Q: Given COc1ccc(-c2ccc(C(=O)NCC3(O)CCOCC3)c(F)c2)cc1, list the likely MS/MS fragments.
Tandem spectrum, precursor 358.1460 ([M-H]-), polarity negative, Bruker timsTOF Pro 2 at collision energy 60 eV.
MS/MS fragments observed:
Moderate, 5-30%:
156.058,186.048,194.061
Intense, >30%:
116.026,131.049,165.034,166.042,181.066
CCS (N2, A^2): 196.3
